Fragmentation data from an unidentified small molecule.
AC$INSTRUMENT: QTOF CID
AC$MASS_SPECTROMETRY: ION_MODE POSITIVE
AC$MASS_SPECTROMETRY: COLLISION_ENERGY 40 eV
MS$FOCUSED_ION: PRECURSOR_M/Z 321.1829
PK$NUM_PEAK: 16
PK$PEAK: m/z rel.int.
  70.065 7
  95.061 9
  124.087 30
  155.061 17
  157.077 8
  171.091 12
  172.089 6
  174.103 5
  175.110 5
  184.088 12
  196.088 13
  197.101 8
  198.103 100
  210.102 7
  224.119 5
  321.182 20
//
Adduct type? [M+H]+
Best-fit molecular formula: C18H20N6
Output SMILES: CC(C)c1nnc2n1CCN(c1ccnc(-c3ccccc3)n1)C2
